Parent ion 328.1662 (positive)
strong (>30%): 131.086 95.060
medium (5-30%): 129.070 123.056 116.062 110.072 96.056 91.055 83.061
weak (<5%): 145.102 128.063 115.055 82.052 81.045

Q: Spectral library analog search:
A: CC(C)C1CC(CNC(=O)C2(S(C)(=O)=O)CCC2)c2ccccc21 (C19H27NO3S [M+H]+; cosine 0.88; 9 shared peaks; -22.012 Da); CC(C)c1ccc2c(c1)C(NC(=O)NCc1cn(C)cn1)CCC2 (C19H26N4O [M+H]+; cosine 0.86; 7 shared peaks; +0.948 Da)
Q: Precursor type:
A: [M+H]+
Q: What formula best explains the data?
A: C18H21N3O3
Q: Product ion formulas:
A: 131.086 C10H11+; 110.072 C5H8N3+; 95.060 C5H7N2+; 91.055 C7H7+; 83.061 C4H7N2+
Q: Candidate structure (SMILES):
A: Cn1nccc1C(NC(=O)CC1CCCc2ccccc21)C(=O)O
Q: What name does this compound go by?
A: 2-(1-methyl-1H-pyrazol-5-yl)-2-[2-(1,2,3,4-tetrahydronaphthalen-1-yl)acetamido]acetic acid
Q: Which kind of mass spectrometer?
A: Bruker timsTOF Pro 2
Q: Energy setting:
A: 60 eV
Q: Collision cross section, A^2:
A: 175.9
